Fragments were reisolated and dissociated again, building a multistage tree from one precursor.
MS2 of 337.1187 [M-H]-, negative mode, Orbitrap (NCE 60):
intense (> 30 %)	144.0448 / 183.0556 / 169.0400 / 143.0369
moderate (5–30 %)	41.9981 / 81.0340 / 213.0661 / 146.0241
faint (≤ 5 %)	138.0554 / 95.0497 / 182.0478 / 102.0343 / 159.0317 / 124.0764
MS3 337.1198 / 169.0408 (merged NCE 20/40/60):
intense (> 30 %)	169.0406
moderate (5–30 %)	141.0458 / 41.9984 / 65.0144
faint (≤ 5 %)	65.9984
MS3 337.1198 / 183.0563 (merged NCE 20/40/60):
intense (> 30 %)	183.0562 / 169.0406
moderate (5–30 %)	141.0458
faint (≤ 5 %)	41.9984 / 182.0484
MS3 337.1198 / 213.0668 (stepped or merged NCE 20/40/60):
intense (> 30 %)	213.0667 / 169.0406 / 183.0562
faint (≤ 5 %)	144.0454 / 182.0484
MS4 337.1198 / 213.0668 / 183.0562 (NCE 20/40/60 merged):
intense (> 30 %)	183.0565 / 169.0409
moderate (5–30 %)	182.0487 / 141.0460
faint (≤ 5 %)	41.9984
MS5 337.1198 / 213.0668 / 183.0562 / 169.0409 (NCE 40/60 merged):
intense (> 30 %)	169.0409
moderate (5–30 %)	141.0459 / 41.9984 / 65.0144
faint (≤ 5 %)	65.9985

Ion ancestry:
C19H17N2O4-, minus C9H12O3 gives C10H5N2O-
C19H17N2O4-, minus C8H10O3 gives C11H7N2O-
C19H17N2O4-, minus C7H8O2 gives C12H9N2O2-, minus CH2O gives C11H7N2O-, minus CH2 gives C10H5N2O-
Q: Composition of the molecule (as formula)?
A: C19H18N2O4
Q: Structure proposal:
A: Cc1ccc(C2COCCN2C(=O)c2c[nH]c(=O)c3ccccc23)o1
